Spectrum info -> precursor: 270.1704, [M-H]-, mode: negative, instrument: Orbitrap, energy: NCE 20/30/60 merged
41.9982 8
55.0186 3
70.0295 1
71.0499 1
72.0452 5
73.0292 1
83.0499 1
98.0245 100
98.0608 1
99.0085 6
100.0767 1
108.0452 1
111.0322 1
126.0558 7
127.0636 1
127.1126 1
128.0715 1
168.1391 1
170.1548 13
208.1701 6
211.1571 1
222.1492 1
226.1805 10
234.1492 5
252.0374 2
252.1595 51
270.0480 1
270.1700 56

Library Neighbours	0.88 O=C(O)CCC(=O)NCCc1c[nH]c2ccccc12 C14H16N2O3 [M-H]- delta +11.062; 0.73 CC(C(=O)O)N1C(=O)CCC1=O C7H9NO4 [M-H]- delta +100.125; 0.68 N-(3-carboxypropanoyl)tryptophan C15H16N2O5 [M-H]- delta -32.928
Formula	C14H25NO4
Fragments	252.1595 C14H22NO3-; 170.1548 C10H20NO-; 98.0245 C4H4NO2-
Neutral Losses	H2O (water) to 252.1595
Class	Lipids and lipid-like molecules > Fatty Acyls > Fatty amides
Groups	carboxylic acid, amide, ketone
Smiles	CCCCCCCC(=O)C(C)NC(=O)CCC(=O)O
